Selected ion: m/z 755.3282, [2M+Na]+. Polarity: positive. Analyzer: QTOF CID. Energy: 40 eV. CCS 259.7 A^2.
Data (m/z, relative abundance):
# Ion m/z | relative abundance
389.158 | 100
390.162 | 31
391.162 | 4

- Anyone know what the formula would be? C20H22N4O3
- Fragment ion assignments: 389.158 C20H22N4NaO3+
